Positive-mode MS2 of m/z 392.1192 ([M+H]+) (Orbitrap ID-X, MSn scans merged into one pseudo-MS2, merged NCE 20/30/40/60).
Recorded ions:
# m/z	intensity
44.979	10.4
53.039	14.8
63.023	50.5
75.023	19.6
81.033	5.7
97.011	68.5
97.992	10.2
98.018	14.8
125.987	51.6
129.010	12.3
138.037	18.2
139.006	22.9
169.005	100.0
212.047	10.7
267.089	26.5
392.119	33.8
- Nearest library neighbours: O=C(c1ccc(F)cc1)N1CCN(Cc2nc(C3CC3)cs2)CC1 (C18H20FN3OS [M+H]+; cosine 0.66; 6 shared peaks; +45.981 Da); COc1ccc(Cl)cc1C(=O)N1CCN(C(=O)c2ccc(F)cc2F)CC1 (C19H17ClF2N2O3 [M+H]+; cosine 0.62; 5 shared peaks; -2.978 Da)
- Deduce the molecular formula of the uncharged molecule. C19H22ClN3O2S
- Substructure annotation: amide, methoxy, tertiary amine, benzene ring, piperazine, thiazole, aryl chloride
- Inferred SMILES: s1cc(C2CC2)nc1CN1CCN(C(=O)c2cc(Cl)ccc2OC)CC1
